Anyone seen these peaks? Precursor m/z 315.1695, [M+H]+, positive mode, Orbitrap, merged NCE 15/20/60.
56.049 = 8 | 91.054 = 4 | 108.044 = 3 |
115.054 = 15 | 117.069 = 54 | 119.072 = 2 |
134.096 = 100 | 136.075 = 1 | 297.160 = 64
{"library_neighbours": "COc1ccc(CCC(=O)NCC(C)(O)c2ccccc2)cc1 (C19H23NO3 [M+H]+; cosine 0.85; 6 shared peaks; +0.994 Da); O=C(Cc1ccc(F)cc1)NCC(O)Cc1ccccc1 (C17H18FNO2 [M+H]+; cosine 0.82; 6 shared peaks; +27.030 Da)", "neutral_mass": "314.1630", "formula": "C18H22N2O3", "smiles": "CCOc1ccc(NC(=O)NCC(C)(O)c2ccccc2)cc1"}
